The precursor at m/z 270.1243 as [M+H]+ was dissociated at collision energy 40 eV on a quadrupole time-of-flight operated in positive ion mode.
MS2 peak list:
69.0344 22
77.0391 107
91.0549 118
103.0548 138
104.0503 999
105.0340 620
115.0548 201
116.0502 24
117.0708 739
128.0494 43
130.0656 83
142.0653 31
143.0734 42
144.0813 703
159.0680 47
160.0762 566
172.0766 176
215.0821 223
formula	C15H15N3O2
groups	urea; benzene ring; alkyne
smiles	C#CCNC(=O)NCCc1coc(-c2ccccc2)n1
